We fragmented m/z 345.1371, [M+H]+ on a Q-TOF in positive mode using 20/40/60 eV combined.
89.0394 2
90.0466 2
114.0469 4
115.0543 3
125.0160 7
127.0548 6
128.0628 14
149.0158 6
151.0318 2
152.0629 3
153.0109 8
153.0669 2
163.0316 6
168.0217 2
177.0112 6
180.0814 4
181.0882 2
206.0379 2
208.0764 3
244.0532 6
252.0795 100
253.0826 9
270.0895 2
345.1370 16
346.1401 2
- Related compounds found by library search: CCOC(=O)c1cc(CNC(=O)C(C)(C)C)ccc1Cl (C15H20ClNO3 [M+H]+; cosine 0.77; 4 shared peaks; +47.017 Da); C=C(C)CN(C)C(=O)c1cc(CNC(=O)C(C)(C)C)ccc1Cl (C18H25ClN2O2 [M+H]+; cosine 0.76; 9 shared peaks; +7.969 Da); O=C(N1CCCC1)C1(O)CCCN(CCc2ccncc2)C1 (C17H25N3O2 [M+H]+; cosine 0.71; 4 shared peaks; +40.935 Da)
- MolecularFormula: C19H21ClN2O2
- Write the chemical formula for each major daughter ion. 252.0795 C13H15ClNO2+; 244.0532 C14H11ClNO+; 208.0764 C14H10NO+; 180.0814 C13H10N+; 177.0112 C10H6ClO+; 153.0109 C8H6ClO+; 125.0160 C7H6Cl+
- Assigned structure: C#CCN(CC#C)C(=O)c1cc(CNC(=O)C(C)(C)C)ccc1Cl
